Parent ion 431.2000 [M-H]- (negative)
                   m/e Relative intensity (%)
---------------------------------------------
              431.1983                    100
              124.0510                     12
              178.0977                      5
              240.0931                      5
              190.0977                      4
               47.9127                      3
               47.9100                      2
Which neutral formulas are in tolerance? C24H25FN6O (-0.3 ppm), C25H33ClO4 (+1.2 ppm), C19H28N8O2S (+3.9 ppm); 68 CHNOPSFCl formulas within 5 ppm
Chemical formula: C24H25FN6O
Which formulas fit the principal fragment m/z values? 240.0931 C14H11FN3-; 190.0977 C10H12N3O-; 124.0510 C5H6N3O-
Which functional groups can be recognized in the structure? benzene ring, piperidine, imidazole, pyrimidine, aryl fluoride
Identify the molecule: Mizolastine
Top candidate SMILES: CN(c1nccc(=O)[nH]1)C1CCN(c2nc3ccccc3n2Cc2ccc(F)cc2)CC1
MS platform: Orbitrap ID-X
Which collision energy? NCE 20
